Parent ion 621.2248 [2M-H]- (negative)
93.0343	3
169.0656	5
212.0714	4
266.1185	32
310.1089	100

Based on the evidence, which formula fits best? C18H17NO4. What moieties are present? carboxylic acid, amide, benzene ring, pyrrolidine. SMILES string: O=C(O)C1CCN(C(=O)c2cccc(Oc3ccccc3)c2)C1. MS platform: Bruker timsTOF Pro 2. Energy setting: stepped 20/40/60 eV. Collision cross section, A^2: 241.3.
